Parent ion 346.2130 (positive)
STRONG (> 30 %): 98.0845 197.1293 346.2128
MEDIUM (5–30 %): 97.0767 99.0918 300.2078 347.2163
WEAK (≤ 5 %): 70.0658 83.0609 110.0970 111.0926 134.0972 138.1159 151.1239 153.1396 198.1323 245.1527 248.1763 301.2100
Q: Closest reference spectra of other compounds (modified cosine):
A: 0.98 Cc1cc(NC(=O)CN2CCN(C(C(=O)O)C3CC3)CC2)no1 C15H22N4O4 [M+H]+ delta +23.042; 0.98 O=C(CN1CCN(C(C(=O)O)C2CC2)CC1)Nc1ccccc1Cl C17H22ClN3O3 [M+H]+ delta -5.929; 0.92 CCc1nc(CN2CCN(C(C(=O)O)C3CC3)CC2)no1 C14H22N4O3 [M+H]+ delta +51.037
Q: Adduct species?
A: [M+H]+
Q: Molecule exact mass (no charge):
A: 345.2052
Q: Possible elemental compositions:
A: C19H27N3O3 (+1.4 ppm), C16H28FN3O4 (-1.9 ppm), C14H27F4N3O2 (+5.2 ppm), C12H24FN9O2 (+5.9 ppm); 27 CHNOPSFCl formulas within 10 ppm
Q: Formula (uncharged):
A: C19H27N3O3
Q: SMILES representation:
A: Cc1cccc(NC(=O)CN2CCN(C(C(=O)O)C3CC3)CC2)c1C
Q: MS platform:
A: Bruker timsTOF Pro 2
Q: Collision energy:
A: 20/40/60 eV combined
Q: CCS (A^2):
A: 189.0
